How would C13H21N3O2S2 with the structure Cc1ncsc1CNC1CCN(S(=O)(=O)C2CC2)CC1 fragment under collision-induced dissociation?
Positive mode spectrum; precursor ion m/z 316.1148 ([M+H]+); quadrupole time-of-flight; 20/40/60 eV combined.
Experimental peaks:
**Dominant (above 30% of base peak)** 112.0219
**Intermediate (5-30%)** 85.0107	316.1150	114.0177
**Minor (below 5%)** 205.1013	100.0218
CCS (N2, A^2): 169.3
